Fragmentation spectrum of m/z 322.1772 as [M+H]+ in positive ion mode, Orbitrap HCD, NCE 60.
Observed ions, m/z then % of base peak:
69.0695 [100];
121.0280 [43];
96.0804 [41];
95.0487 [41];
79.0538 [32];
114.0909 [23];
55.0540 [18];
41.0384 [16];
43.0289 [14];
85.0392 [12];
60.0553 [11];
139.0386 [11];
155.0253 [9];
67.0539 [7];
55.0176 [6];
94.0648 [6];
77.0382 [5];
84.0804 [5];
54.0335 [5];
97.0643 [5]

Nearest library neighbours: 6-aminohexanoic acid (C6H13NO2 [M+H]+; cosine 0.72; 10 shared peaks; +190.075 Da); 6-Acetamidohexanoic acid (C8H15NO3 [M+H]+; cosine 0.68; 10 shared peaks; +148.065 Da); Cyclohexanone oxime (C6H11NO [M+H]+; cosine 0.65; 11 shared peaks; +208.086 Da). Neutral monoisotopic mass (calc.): 321.1689. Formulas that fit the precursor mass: C9H23N9O2S (+1.2 ppm), C16H23N3O4 (+3.3 ppm), C14H20FN7O (-4.4 ppm); 12 CHNOPSFCl formulas within 5 ppm. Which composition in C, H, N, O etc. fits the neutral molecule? C16H23N3O4. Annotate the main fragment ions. 43.0289 CH3N2+; 41.0384 C3H5+. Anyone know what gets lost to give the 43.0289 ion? C15H21NO4. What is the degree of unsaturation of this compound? 7. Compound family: Benzenoids > Benzene and substituted derivatives > Benzoic acids and derivatives. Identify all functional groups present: ester; guanidine; benzene ring. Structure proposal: CCOC(=O)c1ccc(OC(=O)CCCCCN=C(N)N)cc1. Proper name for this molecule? gabexate.
